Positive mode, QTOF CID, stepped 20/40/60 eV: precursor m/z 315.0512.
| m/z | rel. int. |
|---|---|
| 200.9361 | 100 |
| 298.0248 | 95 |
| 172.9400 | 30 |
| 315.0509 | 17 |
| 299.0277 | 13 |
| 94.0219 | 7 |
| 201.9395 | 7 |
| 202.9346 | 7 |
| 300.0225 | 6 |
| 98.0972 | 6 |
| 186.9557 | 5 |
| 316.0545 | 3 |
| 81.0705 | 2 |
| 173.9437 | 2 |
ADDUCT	[M+H]+
FORMULA	C13H16BrFN2O
SMILES	NCC1CCCCN1C(=O)c1ccc(F)cc1Br
NAME	1-[1-(2-bromo-4-fluorobenzoyl)piperidin-2-yl]methanamine
